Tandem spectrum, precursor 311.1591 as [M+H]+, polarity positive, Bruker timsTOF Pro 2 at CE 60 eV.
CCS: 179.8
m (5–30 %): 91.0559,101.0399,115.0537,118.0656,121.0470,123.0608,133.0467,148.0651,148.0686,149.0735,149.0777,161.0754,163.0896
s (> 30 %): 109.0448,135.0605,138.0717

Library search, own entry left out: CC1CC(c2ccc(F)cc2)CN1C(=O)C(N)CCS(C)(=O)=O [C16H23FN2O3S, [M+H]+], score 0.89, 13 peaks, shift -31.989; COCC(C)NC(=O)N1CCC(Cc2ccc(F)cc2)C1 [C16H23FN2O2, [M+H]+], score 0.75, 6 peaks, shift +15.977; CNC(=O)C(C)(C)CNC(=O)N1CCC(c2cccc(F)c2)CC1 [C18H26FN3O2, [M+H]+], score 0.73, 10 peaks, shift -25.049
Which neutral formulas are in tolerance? C16H23FN2OS (+1.0 ppm), C13H24F2N2O2S (-2.7 ppm), C13H21F3N2O3 (+4.5 ppm), C19H22N2S (+4.7 ppm), C15H28ClFOS (-4.9 ppm); 31 CHNOPSFCl formulas within 10 ppm
Molecular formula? C16H23FN2OS
Assign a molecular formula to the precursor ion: C16H24FN2OS+
Single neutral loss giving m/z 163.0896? C10H9F
Identify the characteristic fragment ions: 109.0448 = fluorobenzyl
Canonical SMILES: c1(F)ccc(C2CC(C)N(C(=O)C(N)CCSC)C2)cc1
